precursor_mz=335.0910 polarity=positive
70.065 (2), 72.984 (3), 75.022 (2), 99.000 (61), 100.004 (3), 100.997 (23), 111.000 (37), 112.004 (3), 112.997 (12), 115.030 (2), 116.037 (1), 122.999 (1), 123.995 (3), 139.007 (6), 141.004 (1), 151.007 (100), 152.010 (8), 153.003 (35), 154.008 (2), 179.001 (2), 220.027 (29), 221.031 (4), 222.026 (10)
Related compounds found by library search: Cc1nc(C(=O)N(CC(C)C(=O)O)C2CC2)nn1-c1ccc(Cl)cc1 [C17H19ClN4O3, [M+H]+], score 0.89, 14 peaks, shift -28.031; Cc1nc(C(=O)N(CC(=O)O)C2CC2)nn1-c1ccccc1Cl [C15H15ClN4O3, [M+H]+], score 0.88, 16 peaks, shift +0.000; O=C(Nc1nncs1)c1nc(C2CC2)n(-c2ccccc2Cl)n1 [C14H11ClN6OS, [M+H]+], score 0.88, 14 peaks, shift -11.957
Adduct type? [M+H]+
Which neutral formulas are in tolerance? C15H15ClN4O3 (+1.4 ppm), C14H12F2N6S (+7.5 ppm), C11H11ClN10O (+9.4 ppm); 99 CHNOPSFCl formulas within 10 ppm
What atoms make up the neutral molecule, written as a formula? C15H15ClN4O3
Assigned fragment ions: 220.027 C10H7ClN3O+, 111.000 C6H4Cl+
Which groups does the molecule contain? carboxylic acid; amide; benzene ring; pyrrolidine; aryl chloride
What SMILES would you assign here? Cc1nc(C(=O)N2CCCC2C(=O)O)nn1-c1ccc(Cl)cc1
Compound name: 1-[1-(4-chlorophenyl)-5-methyl-1H-1,2,4-triazole-3-carbonyl]pyrrolidine-2-carboxylic acid
Instrument: Bruker timsTOF Pro 2
Which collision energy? 60 eV
CCS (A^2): 176.6
